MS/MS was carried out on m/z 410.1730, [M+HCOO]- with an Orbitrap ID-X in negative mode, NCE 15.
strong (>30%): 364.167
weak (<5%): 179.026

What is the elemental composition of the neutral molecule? C18H24FN3O4. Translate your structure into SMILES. C(N)(=O)c1cc(NC(=O)N2CCOCC2C2CCCCC2O)ccc1F.
